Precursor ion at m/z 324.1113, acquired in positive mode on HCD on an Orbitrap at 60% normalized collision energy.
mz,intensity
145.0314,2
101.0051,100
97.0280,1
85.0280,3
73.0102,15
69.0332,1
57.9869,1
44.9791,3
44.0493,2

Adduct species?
[M+H]+
Which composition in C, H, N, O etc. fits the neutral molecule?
C12H21NO7S
Q: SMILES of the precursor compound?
CSC=CC(=O)NCCOC1OC(CO)C(O)C(O)C1O
So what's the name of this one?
Entadamide-a-beta-d-glucopyranoside
Taxa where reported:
Entada rheedei, Entada phaseoloides
